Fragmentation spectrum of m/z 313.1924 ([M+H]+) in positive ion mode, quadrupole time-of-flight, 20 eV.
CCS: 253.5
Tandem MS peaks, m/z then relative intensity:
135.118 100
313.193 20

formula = C19H24N2O2
precursor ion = C19H25N2O2+
name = N-(adamantan-1-yl)-N-(2-cyanoethyl)-5-methylfuran-3-carboxamide
smiles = Cc1cc(C(=O)N(CCC#N)C23CC4CC(CC(C4)C2)C3)co1
